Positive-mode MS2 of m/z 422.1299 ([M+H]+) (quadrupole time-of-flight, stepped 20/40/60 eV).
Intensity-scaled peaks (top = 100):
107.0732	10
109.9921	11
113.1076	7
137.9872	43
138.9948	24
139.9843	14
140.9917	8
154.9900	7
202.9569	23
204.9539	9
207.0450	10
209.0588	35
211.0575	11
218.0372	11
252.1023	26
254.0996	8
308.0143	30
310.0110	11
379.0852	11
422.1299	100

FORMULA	C20H24ClN3O3S
SMILES	CCN1CCN(C(=O)c2cc(S(=O)(=O)N(C)c3ccccc3)ccc2Cl)CC1
